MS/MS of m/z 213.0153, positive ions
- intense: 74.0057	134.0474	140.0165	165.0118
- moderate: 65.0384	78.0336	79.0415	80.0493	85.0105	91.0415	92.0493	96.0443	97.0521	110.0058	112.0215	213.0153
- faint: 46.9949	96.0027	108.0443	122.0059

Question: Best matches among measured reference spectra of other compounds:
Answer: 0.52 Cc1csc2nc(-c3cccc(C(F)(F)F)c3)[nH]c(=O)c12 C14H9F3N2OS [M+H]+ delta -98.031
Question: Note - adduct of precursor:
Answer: [M+H]+
Question: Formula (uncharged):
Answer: C8H8N2OS2
Question: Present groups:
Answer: aniline nitrogen, thioether, benzene ring
Question: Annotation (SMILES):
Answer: CSC1=N[S+]([O-])c2ccccc2N1
Question: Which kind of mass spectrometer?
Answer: Orbitrap ID-X
Question: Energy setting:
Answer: NCE 20/30/60 merged
